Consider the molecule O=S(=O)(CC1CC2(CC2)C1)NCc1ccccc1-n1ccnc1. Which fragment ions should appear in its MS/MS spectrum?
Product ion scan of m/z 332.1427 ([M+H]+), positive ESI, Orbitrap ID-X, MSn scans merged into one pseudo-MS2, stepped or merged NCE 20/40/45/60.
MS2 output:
high [30-100%]: 332.1425,172.0868,157.0759,130.0650
mid [5-30%]: 174.1026,156.0680,145.0759,103.0541,95.0854,95.0490,67.0540,51.0229
